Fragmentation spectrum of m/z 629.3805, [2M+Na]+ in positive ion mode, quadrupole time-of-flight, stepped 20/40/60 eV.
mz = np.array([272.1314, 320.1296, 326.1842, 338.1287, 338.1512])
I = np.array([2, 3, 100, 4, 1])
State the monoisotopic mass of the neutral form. 303.1947. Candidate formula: C17H25N3O2. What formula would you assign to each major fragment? 326.1842 C17H25N3NaO2+.
